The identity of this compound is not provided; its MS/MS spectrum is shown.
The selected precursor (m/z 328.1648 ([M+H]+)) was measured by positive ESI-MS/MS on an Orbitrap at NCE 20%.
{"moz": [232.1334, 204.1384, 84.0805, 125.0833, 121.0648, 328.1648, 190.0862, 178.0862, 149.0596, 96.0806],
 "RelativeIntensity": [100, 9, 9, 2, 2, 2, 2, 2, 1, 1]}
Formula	C18H21N3O3
Smiles	c1cccc(C)c1OCC(=O)N1CCCC(Oc2ccncn2)C1
